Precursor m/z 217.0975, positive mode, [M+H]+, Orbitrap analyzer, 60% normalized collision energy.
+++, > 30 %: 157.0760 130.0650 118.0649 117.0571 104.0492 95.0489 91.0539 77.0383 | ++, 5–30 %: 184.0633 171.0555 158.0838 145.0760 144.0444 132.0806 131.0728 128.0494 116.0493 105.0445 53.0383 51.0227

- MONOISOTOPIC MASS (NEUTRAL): 216.0899
- For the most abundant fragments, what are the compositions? 158.0838 C10H10N2+, 157.0760 C10H9N2+, 145.0760 C9H9N2+, 105.0445 C6H5N2+, 77.0383 C6H5+
- Annotate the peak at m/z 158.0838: C10H10N2+
- Identify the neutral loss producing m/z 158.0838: C2H3O2
- Substructure-indicative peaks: 77.0383 = phenyl
- What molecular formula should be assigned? C12H12N2O2
- Functional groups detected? carboxylic acid, benzene ring, pyrazole
- Compound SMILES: CCc1c(C(=O)O)cnn1-c1ccccc1
- Give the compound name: 5-ethyl-1-phenyl-1H-pyrazole-4-carboxylic acid
